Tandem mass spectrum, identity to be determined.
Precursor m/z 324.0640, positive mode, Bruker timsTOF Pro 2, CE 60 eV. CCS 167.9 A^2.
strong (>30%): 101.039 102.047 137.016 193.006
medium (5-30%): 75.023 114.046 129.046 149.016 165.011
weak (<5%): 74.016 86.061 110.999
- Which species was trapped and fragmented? [M+H]+
- Anyone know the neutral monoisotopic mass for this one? 323.0561
- Assign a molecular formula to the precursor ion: C15H15ClNO5+
- The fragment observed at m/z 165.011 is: C9H6ClO+
- Chemical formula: C15H14ClNO5
- How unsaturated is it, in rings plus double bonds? 9
- Predicted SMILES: c1ccc(Cl)c2oc(C(=O)N3CCOCC3C(=O)O)c(C)c12
